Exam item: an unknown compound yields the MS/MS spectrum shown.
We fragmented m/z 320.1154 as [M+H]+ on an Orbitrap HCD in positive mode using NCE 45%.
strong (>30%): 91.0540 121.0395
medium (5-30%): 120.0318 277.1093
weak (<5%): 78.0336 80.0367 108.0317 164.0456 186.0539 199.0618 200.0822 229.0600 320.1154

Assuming [M+H]+, what neutral mass results? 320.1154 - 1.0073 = 319.1081 Da.
25 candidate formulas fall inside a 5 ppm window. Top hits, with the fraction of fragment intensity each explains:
C14H14FN5O3 +0.2 ppm, 100%
C15H18N3O3P -1.4 ppm, 93%
C16H18ClN3O2 -2.0 ppm, 93%
C9H15ClFN9O +2.9 ppm, 100%
C17H13N5O2 +3.8 ppm, 100%
Rather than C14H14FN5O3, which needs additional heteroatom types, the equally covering C17H13N5O2 is selected (+3.8 ppm, RDBE 14).
Explaining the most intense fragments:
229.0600 C10H7N5O2+, loss of C7H7
164.0456 C7H6N3O2+, loss of C10H8N2
91.0540 C7H7+, loss of C10H7N5O2; benzyl/tropylium
Observed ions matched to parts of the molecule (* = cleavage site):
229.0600 *n1cc(Oc2nc(=O)c3ccncc3[nH]2)cn1
164.0456 *Oc1nc(=O)c2ccncc2[nH]1
91.0540 *Cc1ccccc1
Formula C17H13N5O2 - structure c12ccncc1[nH]c(Oc1cnn(Cc3ccccc3)c1)nc2=O.
